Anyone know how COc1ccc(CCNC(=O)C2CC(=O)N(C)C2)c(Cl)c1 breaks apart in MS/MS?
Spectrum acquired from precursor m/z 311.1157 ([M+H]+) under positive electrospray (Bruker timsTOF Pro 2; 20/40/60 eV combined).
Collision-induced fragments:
- S, > 30 %: 311.117 [C15H20ClN2O3+] 268.074 [C13H15ClNO3+] 169.042 [C9H10ClO+]
- M, 5–30 %: 186.069 [C9H13ClNO+] 154.019 [C8H7ClO+] 134.073 133.065 [C9H9O+] 119.050 [C8H7O+] 118.042 103.055 [C8H7+] 98.061 [C5H8NO+] 91.055 [C7H7+] 90.047 [C7H6+] 77.039 [C6H5+]
Ion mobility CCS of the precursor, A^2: 160.9
